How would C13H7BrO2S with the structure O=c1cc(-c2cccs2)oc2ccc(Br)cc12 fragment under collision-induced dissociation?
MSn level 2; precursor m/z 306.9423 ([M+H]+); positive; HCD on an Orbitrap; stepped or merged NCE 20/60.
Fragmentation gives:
high (over 30%): [306.942]
mid (5 to 30%): [92.026; 108.003; 109.011; 120.021; 134.990; 171.026; 200.029; 227.016; 228.024]
